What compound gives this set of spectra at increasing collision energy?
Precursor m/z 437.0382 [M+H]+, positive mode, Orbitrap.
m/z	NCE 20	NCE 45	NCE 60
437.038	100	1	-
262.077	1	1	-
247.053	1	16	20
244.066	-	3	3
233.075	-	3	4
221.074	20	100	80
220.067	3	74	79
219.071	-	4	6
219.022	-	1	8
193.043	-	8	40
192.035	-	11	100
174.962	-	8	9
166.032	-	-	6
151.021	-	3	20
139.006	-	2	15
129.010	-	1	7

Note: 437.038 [C19H18ClN2O4S2+] is the top peak at low CE, replaced by 192.035 [C9H8N2OS+] once the energy is high.
- What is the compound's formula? C19H17ClN2O4S2
- SMILES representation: CCOc1ccc(-c2csc(NC(=O)CS(=O)(=O)c3ccc(Cl)cc3)n2)cc1
